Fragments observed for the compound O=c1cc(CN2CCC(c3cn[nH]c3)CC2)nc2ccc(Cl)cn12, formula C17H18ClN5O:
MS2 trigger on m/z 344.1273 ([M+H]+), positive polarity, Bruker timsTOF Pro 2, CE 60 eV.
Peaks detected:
above 30% of base peak | 165.022 [C8H6ClN2+], 139.007, 111.996
5-30% | 93.046, 193.017 [C9H6ClN2O+], 167.038 [C8H8ClN2+], 121.077 [C7H9N2+], 179.038, 131.061 [C8H7N2+], 94.066 [C6H8N+], 132.069 [C8H8N2+], 181.017 [C8H6ClN2O+], 81.046 [C4H5N2+], 177.022 [C9H6ClN2+]
below 5% | 153.022 [C7H6ClN2+], 206.048 [C10H9ClN3+], 195.032 [C9H8ClN2O+], 80.050 [C5H6N+], 164.119 [C9H14N3+], 76.019 [C5H2N+]
